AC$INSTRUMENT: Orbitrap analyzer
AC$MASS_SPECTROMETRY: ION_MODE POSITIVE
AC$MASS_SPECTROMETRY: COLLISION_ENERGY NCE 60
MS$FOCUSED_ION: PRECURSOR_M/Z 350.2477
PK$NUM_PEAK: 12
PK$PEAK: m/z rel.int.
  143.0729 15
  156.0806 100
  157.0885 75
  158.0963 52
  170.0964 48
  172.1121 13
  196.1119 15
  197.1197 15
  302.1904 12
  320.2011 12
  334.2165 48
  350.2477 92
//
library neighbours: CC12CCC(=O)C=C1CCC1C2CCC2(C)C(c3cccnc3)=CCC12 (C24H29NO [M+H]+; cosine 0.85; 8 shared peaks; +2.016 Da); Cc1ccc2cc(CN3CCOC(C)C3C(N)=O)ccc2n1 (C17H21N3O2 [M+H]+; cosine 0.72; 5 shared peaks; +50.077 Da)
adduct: [M+H]+
neutral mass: 349.2406
formula: C24H31NO
precursor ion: C24H32NO+
class: Steroids and steroid derivatives / Androstane steroids
groups: alcohol, pyridine, steroid-type tetracycle
smiles: CC12CCC(O)CC1=CCC1C2CCC2(C)C(c3cccnc3)=CCC12
name: Abiraterone
